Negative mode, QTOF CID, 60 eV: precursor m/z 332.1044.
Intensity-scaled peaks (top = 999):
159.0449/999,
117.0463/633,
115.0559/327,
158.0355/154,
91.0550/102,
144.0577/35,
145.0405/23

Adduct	[M-H]-
Neutral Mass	333.1113
Precursor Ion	C19H14N3O3-
Fragments	159.0449 C10H7O2-, 144.0577 C8H6N3-, 117.0463 C7H5N2-, 115.0559 C9H7-
Formula	C19H15N3O3
Rdbe	14
Groups	amide, benzene ring, imidazole
Smiles	c1c(C)ccc2oc(C(=O)NCc3nc4ccccc4[nH]3)cc(=O)c12
